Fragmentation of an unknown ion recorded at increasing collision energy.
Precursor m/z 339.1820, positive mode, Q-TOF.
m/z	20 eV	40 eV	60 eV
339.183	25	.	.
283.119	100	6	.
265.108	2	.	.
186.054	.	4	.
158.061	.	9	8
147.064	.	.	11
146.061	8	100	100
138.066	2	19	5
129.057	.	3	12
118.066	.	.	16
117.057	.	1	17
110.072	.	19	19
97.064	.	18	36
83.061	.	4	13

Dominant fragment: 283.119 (C15H15N4O2+) at low energy, 146.061 (C9H8NO+) at high energy.
Adduct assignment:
[M+H]+
Which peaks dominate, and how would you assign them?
283.119 C15H15N4O2+, 146.061 C9H8NO+, 138.066 C6H8N3O+, 129.057 C9H7N+, 118.066 C8H8N+, 117.057 C8H7N+, 110.072 C5H8N3+, 83.061 C4H7N2+
Formula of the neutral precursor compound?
C19H22N4O2
Candidate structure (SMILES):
Cc1cc(NC(=O)COc2ccc3ncccc3c2)n(C(C)(C)C)n1
